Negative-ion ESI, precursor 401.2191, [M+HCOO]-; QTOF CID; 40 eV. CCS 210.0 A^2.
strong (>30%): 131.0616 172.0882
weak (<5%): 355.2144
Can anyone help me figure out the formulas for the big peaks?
355.2144 C20H27N4O2-; 172.0882 C10H10N3-
Determine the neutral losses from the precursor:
CH2O2 (formic acid from the adduct) to 355.2144
What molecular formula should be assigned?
C20H28N4O2
RDBE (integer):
9
What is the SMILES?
Cc1nn(-c2ccccc2)cc1NC(=O)NC1CCC(OC(C)C)CC1
